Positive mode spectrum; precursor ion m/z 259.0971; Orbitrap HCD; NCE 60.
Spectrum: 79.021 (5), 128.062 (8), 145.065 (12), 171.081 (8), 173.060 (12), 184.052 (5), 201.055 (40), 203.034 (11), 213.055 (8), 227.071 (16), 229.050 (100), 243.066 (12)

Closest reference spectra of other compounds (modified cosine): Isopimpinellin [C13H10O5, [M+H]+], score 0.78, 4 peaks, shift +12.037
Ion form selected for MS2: [M+H]+
Neutral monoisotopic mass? 258.0892
What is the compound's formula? C15H14O4
Best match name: Xanthoxyletin
Structure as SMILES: COc1c2c(cc3oc(=O)ccc13)OC(C)(C)C=C2
Organism(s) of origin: Clausena excavata, Citrus maxima and others
